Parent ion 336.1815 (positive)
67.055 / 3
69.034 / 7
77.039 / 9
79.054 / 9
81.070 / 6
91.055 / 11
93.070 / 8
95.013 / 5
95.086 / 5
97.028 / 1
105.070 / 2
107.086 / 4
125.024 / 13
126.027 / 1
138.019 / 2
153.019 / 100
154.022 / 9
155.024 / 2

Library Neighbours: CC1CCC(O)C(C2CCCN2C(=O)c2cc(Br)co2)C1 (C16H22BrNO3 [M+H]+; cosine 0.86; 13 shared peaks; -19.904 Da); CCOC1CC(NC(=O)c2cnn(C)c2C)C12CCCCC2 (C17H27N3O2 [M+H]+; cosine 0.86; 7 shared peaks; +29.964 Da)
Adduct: [M+H]+
Candidate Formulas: C11H25N7O3S (+0.8 ppm), C11H23ClFN9 (-2.0 ppm), C18H25NO5 (+2.8 ppm), C16H22FN5O2 (-4.6 ppm), C12H26N5O4P (+5.9 ppm); 25 CHNOPSFCl formulas within 10 ppm
Formula: C18H25NO5
Fragments: 153.019 C7H5O4+, 125.024 C6H5O3+, 93.070 C7H9+, 91.055 C7H7+, 81.070 C6H9+, 79.054 C6H7+, 77.039 C6H5+, 69.034 C4H5O+
Rdbe: 7
Smiles: COC(=O)c1ccc(C(=O)N2CCCC2C2CC(C)CCC2O)o1
Instrument: Bruker timsTOF Pro 2
Collision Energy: 60 eV
Ccs: 181.3
